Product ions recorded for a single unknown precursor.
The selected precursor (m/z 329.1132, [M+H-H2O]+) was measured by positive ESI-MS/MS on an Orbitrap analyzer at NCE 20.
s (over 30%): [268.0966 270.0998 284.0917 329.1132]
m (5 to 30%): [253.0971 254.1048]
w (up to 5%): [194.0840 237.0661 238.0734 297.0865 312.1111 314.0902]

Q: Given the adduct [M+H-H2O]+, what is the neutral mass? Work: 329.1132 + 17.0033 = 346.1165 Da.
Q: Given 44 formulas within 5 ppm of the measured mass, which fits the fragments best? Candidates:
C17H18N2O6 0.0 ppm, 100%
C15H20F2N2O3S +0.6 ppm, 85%
C9H20ClFN6O5 -0.8 ppm, 98%
C10H18N8O4S -2.0 ppm, 46%
C11H19N6O5P +3.0 ppm, 40%
Best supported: C17H18N2O6, mass error 0.0 ppm, RDBE 10.
Which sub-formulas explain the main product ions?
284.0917 C16H14NO4+, loss of CH3NO
270.0998 C15H14N2O3+, loss of C2H3O2
268.0966 C16H14NO3+, loss of CH3NO2
254.1048 C15H14N2O2+, loss of C2H3O3
253.0971 C15H13N2O2+, loss of C2H4O3
Chemical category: Hydropyridines
Matched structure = nifedipine, C17H18N2O6, COC(=O)C1=C(C)NC(C)=C(C(=O)OC)C1c1ccccc1[N+](=O)[O-]
